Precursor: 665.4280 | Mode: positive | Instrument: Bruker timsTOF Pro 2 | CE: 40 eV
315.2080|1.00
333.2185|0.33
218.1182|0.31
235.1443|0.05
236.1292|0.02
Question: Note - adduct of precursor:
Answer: [2M+H]+
Question: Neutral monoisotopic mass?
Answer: 332.2100
Question: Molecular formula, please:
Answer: C19H28N2O3
Question: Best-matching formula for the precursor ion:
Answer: C38H57N4O6+
Question: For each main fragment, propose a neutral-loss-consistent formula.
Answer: 333.2185 C19H29N2O3+, 315.2080 C19H27N2O2+, 235.1443 C13H19N2O2+, 218.1182 C13H16NO2+
Question: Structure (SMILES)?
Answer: Cc1cc(C(=O)NCCC2(O)CCC2)ccc1NC(=O)CC(C)C
